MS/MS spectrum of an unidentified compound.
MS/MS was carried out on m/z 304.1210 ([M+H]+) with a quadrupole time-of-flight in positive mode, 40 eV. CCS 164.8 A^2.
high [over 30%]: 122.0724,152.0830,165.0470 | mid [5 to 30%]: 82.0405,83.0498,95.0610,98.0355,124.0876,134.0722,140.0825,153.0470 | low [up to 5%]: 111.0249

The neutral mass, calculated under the [M+H]+ assumption, is 304.1210 - 1.0073 = 303.1137 Da.
Accurate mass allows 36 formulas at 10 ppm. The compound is C14H14FN5O2 (+1.9 ppm, 10 rings plus double bonds).
Fragment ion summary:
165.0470 C8H6FN2O+, loss of C6H9N3O
153.0470 C7H6FN2O+, loss of C7H9N3O
83.0498 C5H7O+, loss of C9H8FN5O
82.0405 C3H4N3+, loss of C11H11FN2O2
Fragmentation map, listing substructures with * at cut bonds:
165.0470 *CNc1nc2cc(F)ccc2o1
153.0470 *Nc1nc2cc(F)ccc2o1
83.0498 *CC1CCOC1*
82.0405 *C(*)c1ncn[nH]1
Assigned: 5-fluoro-N-{[(2S,3S)-2-(1H-1,2,4-triazol-5-yl)oxolan-3-yl]methyl}-1,3-benzoxazol-2-amine / C14H14FN5O2 / Fc1ccc2oc(NCC3CCOC3c3ncn[nH]3)nc2c1
